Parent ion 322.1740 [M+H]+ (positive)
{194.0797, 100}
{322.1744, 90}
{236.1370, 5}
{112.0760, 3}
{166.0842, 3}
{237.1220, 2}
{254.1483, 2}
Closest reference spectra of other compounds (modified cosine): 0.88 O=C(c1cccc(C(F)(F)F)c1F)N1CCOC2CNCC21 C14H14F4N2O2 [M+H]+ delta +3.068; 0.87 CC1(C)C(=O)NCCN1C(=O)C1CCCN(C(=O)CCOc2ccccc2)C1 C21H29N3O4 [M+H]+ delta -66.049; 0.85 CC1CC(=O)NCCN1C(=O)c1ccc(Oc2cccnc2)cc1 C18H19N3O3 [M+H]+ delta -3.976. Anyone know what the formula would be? C14H22F3N3O2. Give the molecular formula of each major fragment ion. 236.1370 C10H17F3N3+, 194.0797 C8H11F3NO+, 112.0760 C6H10NO+. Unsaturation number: 4. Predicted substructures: amide, tertiary amine, piperidine, trifluoromethyl. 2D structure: O=C(NCCNC(=O)C1CC1)C1CCN(CC(F)(F)F)CC1. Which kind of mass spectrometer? Bruker timsTOF Pro 2. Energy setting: 20 eV. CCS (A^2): 173.4.
